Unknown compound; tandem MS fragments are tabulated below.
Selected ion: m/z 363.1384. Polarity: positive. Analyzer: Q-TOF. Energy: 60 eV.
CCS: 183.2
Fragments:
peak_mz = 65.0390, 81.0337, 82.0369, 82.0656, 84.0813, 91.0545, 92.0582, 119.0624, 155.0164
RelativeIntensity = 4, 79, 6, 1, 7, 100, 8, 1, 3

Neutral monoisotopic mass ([M+H]+): 363.1384 - 1.0073 = 362.1311 Da
Considering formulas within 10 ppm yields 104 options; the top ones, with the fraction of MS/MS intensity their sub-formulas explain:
C15H23FN2O5S -0.1 ppm, 97%
C13H17F3N6O3 -0.8 ppm, 97%
C11H22N8O2S2 +1.1 ppm, 97%
C16H16F2N6O2 +2.3 ppm, 97%
C18H22N2O4S +3.0 ppm, 97%
Fragment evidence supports C18H22N2O4S and C13H17F3N6O3 equally; accepted formula C18H22N2O4S at +3.0 ppm with RDBE 9.
Working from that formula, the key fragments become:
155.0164 C7H7O2S+, loss of C11H16N2O2
91.0545 C7H7+, loss of C11H16N2O4S
84.0813 C5H10N+, loss of C13H13NO4S; tetrahydropyridinium (piperidine type)
81.0337 C5H5O+, loss of C13H18N2O3S
65.0390 C5H5+, loss of C13H18N2O4S
Everything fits c1ccc(CNC(=O)C2CCCCN2S(=O)(=O)c2ccc(C)cc2)o1, a C18H22N2O4S molecule.
